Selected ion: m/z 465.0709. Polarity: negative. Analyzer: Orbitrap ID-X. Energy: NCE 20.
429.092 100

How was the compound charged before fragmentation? [M+Cl]-
Formula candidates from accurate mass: C21H22N2O4S2 (-1.4 ppm), C12H21F2N6O5PS (+3.5 ppm), C10H23F4N6O2PS2 (+4.0 ppm), C13H15FN8O8 (+4.2 ppm); 147 CHNOPSFCl formulas within 5 ppm
So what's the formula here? C21H22N2O4S2
Which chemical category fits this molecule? Benzenoids > Benzene and substituted derivatives > Benzenesulfonamides
Functional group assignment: amide; sulfonamide; benzene ring; thiophene
Give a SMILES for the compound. CN(CC1CCCO1)S(=O)(=O)c1ccc(C(=O)Nc2ccc3sccc3c2)cc1
